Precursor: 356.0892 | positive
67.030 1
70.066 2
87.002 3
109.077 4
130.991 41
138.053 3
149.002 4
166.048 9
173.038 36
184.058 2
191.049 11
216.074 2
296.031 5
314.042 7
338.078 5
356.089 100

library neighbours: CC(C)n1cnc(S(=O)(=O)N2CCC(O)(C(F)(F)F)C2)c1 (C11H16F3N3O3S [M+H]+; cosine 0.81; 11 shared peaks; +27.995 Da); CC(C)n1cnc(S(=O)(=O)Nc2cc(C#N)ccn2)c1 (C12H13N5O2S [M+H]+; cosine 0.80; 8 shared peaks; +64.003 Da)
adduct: [M+H]+
formula: C12H16F3N3O4S
smiles: CC(C)n1cnc(S(=O)(=O)N2CC(C(=O)O)C(C(F)(F)F)C2)c1
instrument: Bruker timsTOF Pro 2
collision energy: stepped 20/40/60 eV
ccs: 173.2
